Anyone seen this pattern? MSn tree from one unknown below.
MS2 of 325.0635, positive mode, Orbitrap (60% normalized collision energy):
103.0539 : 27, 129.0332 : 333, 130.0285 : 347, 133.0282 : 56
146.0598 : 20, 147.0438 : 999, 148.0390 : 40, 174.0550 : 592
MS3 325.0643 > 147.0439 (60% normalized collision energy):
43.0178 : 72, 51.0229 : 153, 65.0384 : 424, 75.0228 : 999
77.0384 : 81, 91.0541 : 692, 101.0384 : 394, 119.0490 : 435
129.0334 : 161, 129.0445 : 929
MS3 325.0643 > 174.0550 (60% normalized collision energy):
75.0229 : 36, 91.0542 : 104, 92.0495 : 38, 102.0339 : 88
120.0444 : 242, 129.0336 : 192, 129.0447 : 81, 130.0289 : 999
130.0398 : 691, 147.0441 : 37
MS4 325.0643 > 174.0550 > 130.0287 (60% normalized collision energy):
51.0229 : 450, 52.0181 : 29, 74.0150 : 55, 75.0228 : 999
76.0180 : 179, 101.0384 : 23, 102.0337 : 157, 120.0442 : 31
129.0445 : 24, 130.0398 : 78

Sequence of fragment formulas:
C17H13N2O3S+ -(C7H5NOS)-> C10H8NO2+ -(C2H4O)-> C8H4NO+
Adduct: [M+H]+
Formula: C17H12N2O3S
Smiles: O=C1c2ccccc2C(=O)N1CCSc1nc2ccccc2o1
